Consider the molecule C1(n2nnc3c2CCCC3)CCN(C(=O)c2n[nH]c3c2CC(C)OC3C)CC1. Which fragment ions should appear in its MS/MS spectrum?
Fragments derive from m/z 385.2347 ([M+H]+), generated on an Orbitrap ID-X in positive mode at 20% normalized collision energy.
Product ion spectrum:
> 84.080 29
> 136.112 57
> 162.127 32
> 197.092 70
> 208.108 44
> 262.155 100
> 357.228 31
> 385.234 40
